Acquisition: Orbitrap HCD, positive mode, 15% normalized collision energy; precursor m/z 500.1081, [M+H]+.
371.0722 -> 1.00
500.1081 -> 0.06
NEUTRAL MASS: 499.1016
FORMULA: C22H22ClN7OS2
SMILES: c1cc(NCc2nnc(SCC(=O)Nc3nnc(CC)s3)n2-c2ccccc2)cc(Cl)c1C
